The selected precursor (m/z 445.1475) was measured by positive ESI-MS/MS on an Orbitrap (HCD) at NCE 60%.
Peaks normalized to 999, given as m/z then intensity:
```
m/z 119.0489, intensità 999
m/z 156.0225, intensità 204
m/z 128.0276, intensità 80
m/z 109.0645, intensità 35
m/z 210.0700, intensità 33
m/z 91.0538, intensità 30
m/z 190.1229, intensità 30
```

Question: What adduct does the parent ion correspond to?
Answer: [M+H]+
Question: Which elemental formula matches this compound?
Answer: C20H24N6O2S2
Question: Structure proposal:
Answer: Cc1cccc(C(=O)NC(c2nnc(SCC(=O)Nc3nccs3)n2C)C(C)C)c1
